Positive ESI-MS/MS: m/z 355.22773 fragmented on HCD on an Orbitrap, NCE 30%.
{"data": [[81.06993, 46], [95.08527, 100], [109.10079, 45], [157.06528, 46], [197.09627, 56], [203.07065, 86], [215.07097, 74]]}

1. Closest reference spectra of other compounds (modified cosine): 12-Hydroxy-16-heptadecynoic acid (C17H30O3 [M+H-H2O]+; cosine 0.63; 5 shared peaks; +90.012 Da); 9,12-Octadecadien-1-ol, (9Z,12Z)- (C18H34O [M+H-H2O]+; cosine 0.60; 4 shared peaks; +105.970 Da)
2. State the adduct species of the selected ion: [M+H-2H2O]+
3. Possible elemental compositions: C16H31F5N4O (-0.6 ppm), C24H30N4O (-1.0 ppm), C23H34O5 (+2.5 ppm), C21H39FOS2 (-2.7 ppm); 19 CHNOPSFCl formulas within 5 ppm
4. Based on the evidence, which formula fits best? C23H34O5
5. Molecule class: Phenoxyacetic acid derivatives
6. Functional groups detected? carboxylic acid, alcohol, benzene ring
7. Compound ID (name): Treprostinil
8. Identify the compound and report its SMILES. c1ccc2c(c1OCC(=O)O)CC1CC(O)C(CCC(O)CCCCC)C1C2
